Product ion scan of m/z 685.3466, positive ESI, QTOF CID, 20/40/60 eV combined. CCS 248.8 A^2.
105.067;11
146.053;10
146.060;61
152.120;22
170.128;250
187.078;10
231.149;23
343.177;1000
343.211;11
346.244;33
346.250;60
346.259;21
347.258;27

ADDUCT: [2M+H]+
FORMULA: C18H22N4O3
FRAGMENTS: 343.177 C18H23N4O3+, 170.128 C8H16N3O+, 146.060 C9H8NO+
RDBE: 10
SMILES: O=C1CC(C(=O)N2CCC(N3CCNC3=O)CC2)c2ccccc2N1
